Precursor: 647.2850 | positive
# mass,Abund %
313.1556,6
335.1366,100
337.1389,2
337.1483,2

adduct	[2M+Na]+
neutral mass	312.1474
formula	C18H20N2O3
instrument	Bruker timsTOF Pro 2
collision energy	40 eV
ccs	241.2
